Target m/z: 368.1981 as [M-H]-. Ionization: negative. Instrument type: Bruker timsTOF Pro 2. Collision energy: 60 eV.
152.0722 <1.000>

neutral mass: 369.2052
formula: C21H27N3O3
fragments: 152.0722 C8H10NO2-
groups: amide, imide, aniline nitrogen, benzene ring, pyrrolidine
smiles: CC(C(=O)NC1CCN(c2ccccc2)C1)N1C(=O)C2CCCCC2C1=O
name: 2-(1,3-dioxo-octahydro-1H-isoindol-2-yl)-N-(1-phenylpyrrolidin-3-yl)propanamide
